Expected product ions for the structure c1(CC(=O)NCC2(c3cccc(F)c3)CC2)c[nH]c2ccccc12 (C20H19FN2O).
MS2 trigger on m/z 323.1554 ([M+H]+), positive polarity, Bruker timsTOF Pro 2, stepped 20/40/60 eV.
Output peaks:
m/z        Relative   label
323.1570   85         C20H20FN2O+
175.0873   38         C10H11N2O+
166.1034   341        C10H13FN+
149.0770   133        C10H10F+
130.0656   1000       C9H8N+
121.0455   45         C8H6F+
109.0454   234        C7H6F+
103.0548   46
